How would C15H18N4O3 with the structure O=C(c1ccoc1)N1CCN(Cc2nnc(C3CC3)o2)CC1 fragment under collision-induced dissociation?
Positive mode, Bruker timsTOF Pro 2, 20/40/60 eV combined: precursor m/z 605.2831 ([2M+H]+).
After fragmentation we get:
ABUNDANT (above 30% of base peak): [193.0978 [C10H13N2O2+], 303.1459 [C15H19N4O3+]]
LESS ABUNDANT (5-30%): [95.0122 [C5H3O2+], 138.0562 [C7H8NO2+]]
LOW ABUNDANCE (below 5%): [164.0712 [C9H10NO2+]]
